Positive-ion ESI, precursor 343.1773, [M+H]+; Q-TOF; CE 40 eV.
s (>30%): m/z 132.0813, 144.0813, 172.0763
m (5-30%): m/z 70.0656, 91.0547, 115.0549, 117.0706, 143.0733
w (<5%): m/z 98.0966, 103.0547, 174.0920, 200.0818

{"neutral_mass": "342.1692", "precursor_ion": "C18H23N4O3+", "fragments": "200.0818 C11H10N3O+, 98.0966 C6H12N+, 91.0547 C7H7+, 70.0656 C4H8N+", "formula": "C18H22N4O3", "rdbe": "10", "groups": "carboxylic acid; amide; benzene ring", "smiles": "Cc1ccc(-n2nnc(C(=O)N(CC(C)C(=O)O)C3CC3)c2C)cc1"}
